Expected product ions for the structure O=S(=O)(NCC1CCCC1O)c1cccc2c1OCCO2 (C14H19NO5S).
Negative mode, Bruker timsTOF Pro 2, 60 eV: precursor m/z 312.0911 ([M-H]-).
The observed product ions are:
122.0247[100]
108.0224[62]
94.0307[51]
109.0309[50]
77.9662[37]
188.0030[35]
133.0293[23]
169.9915[17]
135.0453[13]
124.0171[4]
150.0298[4]
214.0240[3]
63.9627[3]
124.0149[3]
92.0257[3]
123.0103[3]
CCS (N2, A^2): 169.7
